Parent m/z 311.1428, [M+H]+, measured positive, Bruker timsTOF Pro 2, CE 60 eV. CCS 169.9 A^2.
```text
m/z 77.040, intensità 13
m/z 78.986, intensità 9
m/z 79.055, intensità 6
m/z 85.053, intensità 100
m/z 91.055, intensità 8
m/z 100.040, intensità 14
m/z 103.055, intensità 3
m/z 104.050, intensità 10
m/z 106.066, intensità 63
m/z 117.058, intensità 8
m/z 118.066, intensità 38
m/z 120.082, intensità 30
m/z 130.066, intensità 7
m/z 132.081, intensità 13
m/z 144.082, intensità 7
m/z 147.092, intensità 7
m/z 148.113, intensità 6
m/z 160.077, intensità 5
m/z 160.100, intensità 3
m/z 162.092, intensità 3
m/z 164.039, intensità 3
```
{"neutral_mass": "310.1351", "formula": "C15H22N2O3S", "precursor_ion": "C15H23N2O3S+", "fragments": "132.081 C9H10N+; 120.082 C8H10N+; 118.066 C8H8N+; 106.066 C7H8N+; 104.050 C7H6N+; 85.053 C4H7NO+; 78.986 CH3O2S+; 77.040 C6H5+", "smiles": "CCC1CN(c2ccccc2)CCN1C(=O)CS(C)(=O)=O"}
